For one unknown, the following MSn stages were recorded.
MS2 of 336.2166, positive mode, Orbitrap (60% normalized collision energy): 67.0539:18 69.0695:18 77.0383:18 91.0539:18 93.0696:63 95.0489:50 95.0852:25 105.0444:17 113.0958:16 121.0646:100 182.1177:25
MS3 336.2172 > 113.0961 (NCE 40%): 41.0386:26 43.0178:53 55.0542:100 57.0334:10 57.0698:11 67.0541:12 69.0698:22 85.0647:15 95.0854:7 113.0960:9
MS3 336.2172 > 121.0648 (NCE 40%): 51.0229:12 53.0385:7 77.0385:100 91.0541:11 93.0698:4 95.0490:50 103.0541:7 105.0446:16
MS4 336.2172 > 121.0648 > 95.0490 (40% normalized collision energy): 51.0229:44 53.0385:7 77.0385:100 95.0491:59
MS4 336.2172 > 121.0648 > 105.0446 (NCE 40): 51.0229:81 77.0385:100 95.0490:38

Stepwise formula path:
C19H30NO4+ -(C12H17NO3)-> C7H13O+
C19H30NO4+ -(C11H21NO3)-> C8H9O+ -(C2H2)-> C6H7O+
{"adduct": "[M+H]+", "formula": "C19H29NO4", "smiles": "COCCN(CC1(C)CCOCC1)C(=O)C(C)Oc1ccccc1"}
